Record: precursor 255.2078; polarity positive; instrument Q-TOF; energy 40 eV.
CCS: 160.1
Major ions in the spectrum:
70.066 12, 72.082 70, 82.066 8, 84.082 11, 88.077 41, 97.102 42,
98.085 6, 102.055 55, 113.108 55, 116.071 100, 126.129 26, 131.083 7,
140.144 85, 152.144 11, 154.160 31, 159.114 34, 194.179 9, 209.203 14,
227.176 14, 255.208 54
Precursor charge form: [M+H]+
Monoisotopic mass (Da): 254.1994
Chemical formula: C14H26N2O2
What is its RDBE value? 3
Can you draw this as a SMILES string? O=C(O)CN1CCCN(CC2CCCCC2)CC1
